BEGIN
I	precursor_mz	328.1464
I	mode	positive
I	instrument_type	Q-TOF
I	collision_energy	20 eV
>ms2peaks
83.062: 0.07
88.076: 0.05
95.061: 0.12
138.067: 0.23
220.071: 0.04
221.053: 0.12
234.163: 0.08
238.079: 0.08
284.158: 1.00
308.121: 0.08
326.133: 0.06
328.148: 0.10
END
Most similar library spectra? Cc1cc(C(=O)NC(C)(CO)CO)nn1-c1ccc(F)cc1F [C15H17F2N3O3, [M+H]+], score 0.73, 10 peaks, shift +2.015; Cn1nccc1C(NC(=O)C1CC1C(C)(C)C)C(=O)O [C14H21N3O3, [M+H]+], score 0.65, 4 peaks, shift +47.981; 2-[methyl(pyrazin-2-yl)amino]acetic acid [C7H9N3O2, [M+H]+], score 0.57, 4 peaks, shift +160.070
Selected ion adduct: [M+H]+
Candidate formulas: C20H22ClNO (+0.4 ppm), C15H19F2N3O3 (-1.0 ppm), C15H22FN3O2S (-7.8 ppm), C13H16F3N7 (-8.6 ppm), C9H22ClN7O4 (-9.3 ppm); 44 CHNOPSFCl formulas within 10 ppm
Based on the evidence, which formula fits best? C15H19F2N3O3
Precursor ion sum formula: C15H20F2N3O3+
What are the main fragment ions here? 284.158 C14H20F2N3O+, 221.053 C11H7F2N2O+, 95.061 C5H7N2+
Please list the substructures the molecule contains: carboxylic acid; amide; pyrazole
Structure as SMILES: Cn1nccc1C(NC(=O)CC12CCCCC1C2(F)F)C(=O)O
